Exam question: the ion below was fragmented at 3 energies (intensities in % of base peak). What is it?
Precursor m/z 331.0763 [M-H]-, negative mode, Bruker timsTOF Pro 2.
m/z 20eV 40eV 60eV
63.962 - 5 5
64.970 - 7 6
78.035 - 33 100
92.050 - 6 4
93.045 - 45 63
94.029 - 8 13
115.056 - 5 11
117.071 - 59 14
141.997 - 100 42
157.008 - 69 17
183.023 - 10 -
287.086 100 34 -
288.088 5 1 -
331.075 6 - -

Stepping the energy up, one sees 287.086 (C15H15N2O2S-) lose its lead to 78.035 (C5H4N-).
Q: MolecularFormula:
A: C16H16N2O4S
Q: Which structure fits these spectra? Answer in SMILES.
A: O=C(O)c1ccc(S(=O)(=O)NCC2CC2c2ccccc2)cn1
